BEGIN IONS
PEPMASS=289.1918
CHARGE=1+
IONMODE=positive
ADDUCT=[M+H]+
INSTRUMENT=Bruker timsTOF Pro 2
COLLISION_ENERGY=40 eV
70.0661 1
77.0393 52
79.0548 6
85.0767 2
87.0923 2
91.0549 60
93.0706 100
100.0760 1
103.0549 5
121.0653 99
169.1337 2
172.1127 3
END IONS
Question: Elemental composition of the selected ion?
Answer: C17H25N2O2+
Question: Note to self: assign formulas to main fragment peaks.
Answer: 121.0653 C8H9O+, 93.0706 C7H9+, 91.0549 C7H7+
Question: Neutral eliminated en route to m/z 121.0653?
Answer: C9H16N2O
Question: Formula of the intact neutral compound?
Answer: C17H24N2O2
Question: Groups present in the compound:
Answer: amide, alcohol, tertiary amine, benzene ring, pyrrolidine
Question: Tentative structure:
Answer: c1cc(CO)ccc1CN1CCC(NC(=O)C2CCC2)C1
